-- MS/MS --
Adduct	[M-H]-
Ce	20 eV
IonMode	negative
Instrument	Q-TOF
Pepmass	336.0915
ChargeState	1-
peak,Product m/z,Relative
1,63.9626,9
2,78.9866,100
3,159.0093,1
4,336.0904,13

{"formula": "C16H19NO5S", "groups": "amide; sulfone; benzene ring; furan", "smiles": "CCOc1ccccc1CNC(=O)c1ccc(CS(C)(=O)=O)o1", "name": "N-[(2-ethoxyphenyl)methyl]-5-(methanesulfonylmethyl)furan-2-carboxamide"}
